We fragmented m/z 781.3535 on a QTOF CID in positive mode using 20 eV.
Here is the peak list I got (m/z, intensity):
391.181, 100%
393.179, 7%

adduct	[2M+H]+
formula	C19H26N4O3S
